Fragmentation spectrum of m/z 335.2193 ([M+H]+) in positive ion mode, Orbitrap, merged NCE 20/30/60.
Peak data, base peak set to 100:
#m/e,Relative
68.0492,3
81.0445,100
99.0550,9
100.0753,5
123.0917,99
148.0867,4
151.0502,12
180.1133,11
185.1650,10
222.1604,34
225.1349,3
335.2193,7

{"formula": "C16H26N6O2", "smiles": "O(C)C1CC(c2n[nH]c(=O)n2CC)N(Cc2ccnn2C(C)C)C1"}
